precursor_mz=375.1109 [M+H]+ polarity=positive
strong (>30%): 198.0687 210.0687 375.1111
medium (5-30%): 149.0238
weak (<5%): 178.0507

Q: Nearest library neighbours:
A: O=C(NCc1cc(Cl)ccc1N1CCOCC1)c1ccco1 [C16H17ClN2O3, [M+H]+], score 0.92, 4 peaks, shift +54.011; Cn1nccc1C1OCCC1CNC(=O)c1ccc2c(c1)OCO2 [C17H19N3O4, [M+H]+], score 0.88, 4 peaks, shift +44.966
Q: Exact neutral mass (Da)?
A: 374.1033
Q: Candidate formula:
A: C19H19ClN2O4
Q: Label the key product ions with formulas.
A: 210.0687 C11H13ClNO+; 198.0687 C10H13ClNO+; 149.0238 C8H5O3+
Q: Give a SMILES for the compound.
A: O=C(O)c1cccc(C(=O)NCc2cc(Cl)ccc2N2CCOCC2)c1
Q: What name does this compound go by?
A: 3-({[5-chloro-2-(morpholin-4-yl)phenyl]methyl}carbamoyl)benzoic acid
Q: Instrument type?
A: Bruker timsTOF Pro 2
Q: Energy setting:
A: 20 eV
Q: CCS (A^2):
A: 189.8
